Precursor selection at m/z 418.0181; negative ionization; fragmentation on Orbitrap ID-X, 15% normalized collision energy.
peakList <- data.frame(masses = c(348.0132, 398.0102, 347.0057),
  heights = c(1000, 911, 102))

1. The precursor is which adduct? [M-H]-
2. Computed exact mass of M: 419.0251
3. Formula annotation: C17H10F5NO4S
4. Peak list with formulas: 398.0102 C17H8F4NO4S-
5. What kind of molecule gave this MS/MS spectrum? Organic oxygen compounds > Organooxygen compounds > Ethers
6. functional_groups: sulfone; alcohol; nitrile; benzene ring; aryl fluoride
7. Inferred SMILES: N#Cc1cc(F)cc(Oc2ccc(S(=O)(=O)C(F)F)c3c2CC(F)(F)C3O)c1
8. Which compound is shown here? (Rac)-PT2399
